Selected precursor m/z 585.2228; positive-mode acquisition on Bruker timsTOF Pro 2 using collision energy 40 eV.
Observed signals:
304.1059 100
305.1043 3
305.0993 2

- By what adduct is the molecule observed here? [2M+Na]+
- Neutral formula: C16H15N3O2
- What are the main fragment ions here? 304.1059 C16H15N3NaO2+
